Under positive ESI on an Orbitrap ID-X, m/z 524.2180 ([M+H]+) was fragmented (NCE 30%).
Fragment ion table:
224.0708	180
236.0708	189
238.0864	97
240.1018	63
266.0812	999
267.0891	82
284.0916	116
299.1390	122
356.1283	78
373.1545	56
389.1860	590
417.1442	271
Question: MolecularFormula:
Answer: C31H29N3O5
Question: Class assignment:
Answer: Organoheterocyclic compounds > Diazanaphthalenes > Benzodiazines
Question: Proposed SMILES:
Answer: COc1ccc(C2Nc3cccc(O)c3C(=O)N2Cc2ccccc2)cc1COc1ccc(NC(C)=O)cc1
